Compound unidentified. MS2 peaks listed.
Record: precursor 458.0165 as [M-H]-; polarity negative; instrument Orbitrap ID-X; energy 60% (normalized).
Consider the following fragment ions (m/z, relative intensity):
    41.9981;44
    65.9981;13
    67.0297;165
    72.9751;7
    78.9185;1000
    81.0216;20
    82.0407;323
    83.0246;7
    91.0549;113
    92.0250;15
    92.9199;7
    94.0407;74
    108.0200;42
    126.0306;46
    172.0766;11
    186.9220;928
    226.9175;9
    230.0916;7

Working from [M-H]-: M = 458.0165 + 1.0073 = 459.0238 Da.
Elemental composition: C20H18BrN3O3S, -3.2 ppm, RDBE 13.
Assign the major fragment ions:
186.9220 C6H4BrS-, loss of C14H13N3O3
126.0306 C4H4N3O2-, loss of C16H13BrOS
108.0200 C4H2N3O-, loss of C16H15BrO2S
94.0407 C4H4N3-, loss of C16H13BrO3S
91.0549 C7H7-, loss of C13H10BrN3O3S
82.0407 C3H4N3-, loss of C17H13BrO3S
78.9185 Br-, loss of C20H17N3O3S; bromide
67.0297 C3H3N2-, loss of C17H14BrNO3S
41.9981 CNO-, loss of C19H17BrN2O2S; cyanate
Bond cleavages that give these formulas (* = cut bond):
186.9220 *Sc1ccc(Br)cc1
126.0306 *Nc1cn(*)nc1C(=O)O
91.0549 *Cc1ccccc1
Spectrum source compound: O=C(CSc1ccc(Br)cc1)Nc1cn(CCc2ccccc2)nc1C(=O)O, C20H18BrN3O3S.
